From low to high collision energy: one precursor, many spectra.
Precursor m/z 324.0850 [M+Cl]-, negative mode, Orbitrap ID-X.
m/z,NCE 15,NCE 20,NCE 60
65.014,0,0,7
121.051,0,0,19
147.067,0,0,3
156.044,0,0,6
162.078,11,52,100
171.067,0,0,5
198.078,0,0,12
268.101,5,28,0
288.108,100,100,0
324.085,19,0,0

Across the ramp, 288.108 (C11H13F3N5O-) is the base peak at the low end and 162.078 (C7H8N5-) at the high end.
1. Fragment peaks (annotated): 288.108 C11H13F3N5O-, 268.101 C11H12F2N5O-, 162.078 C7H8N5-
2. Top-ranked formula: C11H14F3N5O
3. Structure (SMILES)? Cc1nc(NC(CO)CC(F)(F)F)c2cnn(C)c2n1
